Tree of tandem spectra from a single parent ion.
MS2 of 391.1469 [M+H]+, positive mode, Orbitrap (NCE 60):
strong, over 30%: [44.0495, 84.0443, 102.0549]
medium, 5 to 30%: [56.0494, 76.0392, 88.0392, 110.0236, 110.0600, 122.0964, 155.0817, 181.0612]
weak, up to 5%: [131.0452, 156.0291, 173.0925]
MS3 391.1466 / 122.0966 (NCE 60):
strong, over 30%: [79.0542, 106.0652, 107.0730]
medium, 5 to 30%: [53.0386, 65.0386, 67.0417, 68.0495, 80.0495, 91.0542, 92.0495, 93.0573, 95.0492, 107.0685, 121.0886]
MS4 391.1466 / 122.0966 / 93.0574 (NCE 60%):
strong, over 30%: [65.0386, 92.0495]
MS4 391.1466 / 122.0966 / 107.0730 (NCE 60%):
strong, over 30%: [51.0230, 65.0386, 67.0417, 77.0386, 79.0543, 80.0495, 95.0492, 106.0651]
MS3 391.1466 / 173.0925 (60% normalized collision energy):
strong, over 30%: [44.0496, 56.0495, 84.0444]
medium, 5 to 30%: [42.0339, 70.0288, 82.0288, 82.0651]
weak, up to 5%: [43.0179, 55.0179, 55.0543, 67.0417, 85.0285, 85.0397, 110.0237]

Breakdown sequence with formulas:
C14H23N4O9+, minus C7H10N2O6 gives C7H13N2O3+
Elemental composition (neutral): C14H22N4O9
Annotated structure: CC(N)C(=O)NC(CCC(=O)O)C(=O)NC(CC(=O)O)C(=O)NCC(=O)O
Record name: Epitalon
